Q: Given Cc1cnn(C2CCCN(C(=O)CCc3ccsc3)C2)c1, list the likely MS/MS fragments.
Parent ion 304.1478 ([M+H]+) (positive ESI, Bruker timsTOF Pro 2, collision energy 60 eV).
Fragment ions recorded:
• 84.081 (I=100) (C5H10N+)
• 97.011 (I=37) (C5H5S+)
• 111.027 (I=11) (C6H7S+)
